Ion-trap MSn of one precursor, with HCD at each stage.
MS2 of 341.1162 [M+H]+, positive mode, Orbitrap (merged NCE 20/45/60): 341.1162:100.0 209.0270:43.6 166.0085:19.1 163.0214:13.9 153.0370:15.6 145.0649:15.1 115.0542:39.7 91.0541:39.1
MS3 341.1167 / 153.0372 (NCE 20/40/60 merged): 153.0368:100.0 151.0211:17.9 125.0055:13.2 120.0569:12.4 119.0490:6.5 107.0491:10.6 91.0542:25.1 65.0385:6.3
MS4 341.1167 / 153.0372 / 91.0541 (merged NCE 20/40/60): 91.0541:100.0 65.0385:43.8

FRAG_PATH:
C15H21N2O5S+, minus C7H12N2O4 gives C8H9OS+, minus CH2OS gives C7H7+
{"formula": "C15H20N2O5S", "smiles": "CC(C)c1ccc(C(=O)O)cc1S(=O)(=O)N1CCNC(=O)CC1"}
